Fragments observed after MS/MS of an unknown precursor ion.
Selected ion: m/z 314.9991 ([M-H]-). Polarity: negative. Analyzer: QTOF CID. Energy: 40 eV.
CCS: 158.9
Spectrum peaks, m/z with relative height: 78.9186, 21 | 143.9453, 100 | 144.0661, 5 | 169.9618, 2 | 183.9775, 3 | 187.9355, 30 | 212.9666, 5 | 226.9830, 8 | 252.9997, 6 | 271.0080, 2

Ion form [M-H]-; neutral M computed as 314.9991 + 1.0073 = 316.0064.
The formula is C11H13BrN2O4 (+1.6 ppm, RDBE 6).
Interpreting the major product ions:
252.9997 C10H10BrN2O-, loss of CH2O3
226.9830 C8H8BrN2O-, loss of C3H4O3
212.9666 C7H6BrN2O-, loss of C4H6O3
144.0661 C6H10NO3-, loss of C5H2BrNO
143.9453 C4H3BrN-, loss of C7H9NO4
78.9186 Br-, loss of C11H12N2O4; bromide
Portions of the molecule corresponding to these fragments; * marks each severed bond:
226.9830 *CCN(C*)C(=O)c1cc(Br)c[nH]1
144.0661 *N1CCOC(CC(=O)O)C1
143.9453 *c1cc(Br)c[nH]1
Solution: 2-[4-(4-bromo-1H-pyrrole-2-carbonyl)morpholin-2-yl]acetic acid (C11H13BrN2O4), SMILES O=C(O)CC1CN(C(=O)c2cc(Br)c[nH]2)CCO1.
